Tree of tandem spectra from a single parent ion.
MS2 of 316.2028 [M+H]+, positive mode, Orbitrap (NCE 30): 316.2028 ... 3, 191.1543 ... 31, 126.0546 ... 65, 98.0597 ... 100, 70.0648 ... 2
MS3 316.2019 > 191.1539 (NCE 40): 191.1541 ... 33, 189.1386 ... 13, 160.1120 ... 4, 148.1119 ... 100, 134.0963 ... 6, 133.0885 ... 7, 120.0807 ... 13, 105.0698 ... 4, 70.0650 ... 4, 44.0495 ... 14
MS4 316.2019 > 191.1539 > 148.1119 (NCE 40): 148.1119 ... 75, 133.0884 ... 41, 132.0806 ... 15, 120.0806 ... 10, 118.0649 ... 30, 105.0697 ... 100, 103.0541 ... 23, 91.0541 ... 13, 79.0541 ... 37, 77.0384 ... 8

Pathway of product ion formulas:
C18H26N3O2+ -(C6H7NO2)-> C12H19N2+ -(C2H5N)-> C10H14N+
Which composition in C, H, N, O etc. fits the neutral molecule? C18H25N3O2. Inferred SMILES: Cc1cccc(C)c1N1CCN(C(=O)CN2CCCC2=O)CC1.
